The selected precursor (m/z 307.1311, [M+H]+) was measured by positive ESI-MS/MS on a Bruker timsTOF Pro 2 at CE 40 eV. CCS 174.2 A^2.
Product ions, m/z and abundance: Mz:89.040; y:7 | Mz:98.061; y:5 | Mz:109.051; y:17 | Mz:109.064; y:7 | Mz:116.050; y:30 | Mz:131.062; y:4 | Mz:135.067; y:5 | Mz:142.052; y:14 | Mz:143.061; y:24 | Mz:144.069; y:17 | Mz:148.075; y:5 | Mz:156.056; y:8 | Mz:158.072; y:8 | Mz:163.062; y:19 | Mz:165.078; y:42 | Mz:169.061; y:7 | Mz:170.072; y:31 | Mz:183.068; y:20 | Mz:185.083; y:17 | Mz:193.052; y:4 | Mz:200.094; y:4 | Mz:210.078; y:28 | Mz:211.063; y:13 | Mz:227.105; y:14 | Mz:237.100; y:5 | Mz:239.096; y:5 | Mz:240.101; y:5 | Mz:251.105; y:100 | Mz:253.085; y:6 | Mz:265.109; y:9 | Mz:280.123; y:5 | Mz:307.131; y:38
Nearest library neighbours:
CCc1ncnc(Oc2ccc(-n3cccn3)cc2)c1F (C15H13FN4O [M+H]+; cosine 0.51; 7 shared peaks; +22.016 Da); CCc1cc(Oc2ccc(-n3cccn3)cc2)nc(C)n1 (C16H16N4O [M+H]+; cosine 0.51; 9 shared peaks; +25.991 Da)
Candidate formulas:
C18H17F3O (+2.2 ppm), C16H14N6O (+3.0 ppm), C8H18F4N6S (-3.8 ppm); 43 CHNOPSFCl formulas within 10 ppm
Which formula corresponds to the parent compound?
C16H14N6O
Note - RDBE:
13
Annotation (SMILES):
Cc1nc2ncnn2c(Oc2ccc(-n3cccn3)cc2)c1C
